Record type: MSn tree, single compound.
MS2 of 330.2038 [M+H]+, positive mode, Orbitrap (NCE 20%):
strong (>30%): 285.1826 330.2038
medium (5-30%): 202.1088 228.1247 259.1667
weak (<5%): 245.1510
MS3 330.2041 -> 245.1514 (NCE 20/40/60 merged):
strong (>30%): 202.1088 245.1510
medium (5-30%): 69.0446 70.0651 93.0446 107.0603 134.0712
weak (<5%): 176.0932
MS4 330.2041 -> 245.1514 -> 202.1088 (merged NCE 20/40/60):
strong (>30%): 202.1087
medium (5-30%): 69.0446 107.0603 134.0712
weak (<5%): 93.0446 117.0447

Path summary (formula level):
C16H24N7O+ -(C4H7NO)-> C12H17N6+ -(C2H5N)-> C10H12N5+
Molecular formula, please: C16H23N7O. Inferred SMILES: Cc1cc(-n2cccn2)nc(N2CCN(C(C)(C)C(N)=O)CC2)n1.
